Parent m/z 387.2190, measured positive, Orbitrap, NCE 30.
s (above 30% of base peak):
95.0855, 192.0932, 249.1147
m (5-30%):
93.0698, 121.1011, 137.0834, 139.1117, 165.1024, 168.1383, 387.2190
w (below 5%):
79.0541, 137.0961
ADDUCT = [M+H]+
FORMULA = C21H27FN4O2
FRAGMENTS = 249.1147 C12H14FN4O+; 192.0932 C10H11FN3+; 168.1383 C10H18NO+; 95.0855 C7H11+; 93.0698 C7H9+
SMILES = Cc1cc(NC(=O)CNC2CCCC23CCOCC3)n(-c2ccc(F)cc2)n1
